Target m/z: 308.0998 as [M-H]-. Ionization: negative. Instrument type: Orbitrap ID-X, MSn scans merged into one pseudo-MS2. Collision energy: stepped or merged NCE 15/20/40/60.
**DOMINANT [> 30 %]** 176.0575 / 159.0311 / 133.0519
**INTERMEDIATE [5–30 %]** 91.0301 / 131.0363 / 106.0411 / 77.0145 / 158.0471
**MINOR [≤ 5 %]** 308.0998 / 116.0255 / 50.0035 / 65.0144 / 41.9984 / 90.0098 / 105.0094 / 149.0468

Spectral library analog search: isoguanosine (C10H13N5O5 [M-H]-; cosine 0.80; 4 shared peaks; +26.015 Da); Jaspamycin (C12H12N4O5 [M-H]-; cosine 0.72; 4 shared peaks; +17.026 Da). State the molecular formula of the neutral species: C12H15N5O5. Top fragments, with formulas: 176.0575 C7H6N5O-, 159.0311 C7H3N4O-, 158.0471 C7H4N5-, 133.0519 C6H5N4-, 131.0363 C6H3N4-. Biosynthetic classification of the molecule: Carbohydrates > Nucleosides. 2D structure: NC(=O)c1cn(C2OC(CO)C(O)C2O)c2ncnc(N)c12. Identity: sangivamycin.
